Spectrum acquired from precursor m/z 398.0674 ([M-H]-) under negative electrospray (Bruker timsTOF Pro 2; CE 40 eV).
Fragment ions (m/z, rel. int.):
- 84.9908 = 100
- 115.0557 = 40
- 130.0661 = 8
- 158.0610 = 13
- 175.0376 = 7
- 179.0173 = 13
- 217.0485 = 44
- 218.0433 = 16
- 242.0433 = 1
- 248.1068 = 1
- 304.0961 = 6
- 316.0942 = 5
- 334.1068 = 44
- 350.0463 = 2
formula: C18H16F3NO4S
smiles: Cc1cc(C(=O)NC2CS(=O)(=O)Cc3ccccc32)ccc1OC(F)(F)F
name: N-(2,2-dioxo-3,4-dihydro-1H-2lambda6-benzothiopyran-4-yl)-3-methyl-4-(trifluoromethoxy)benzamide
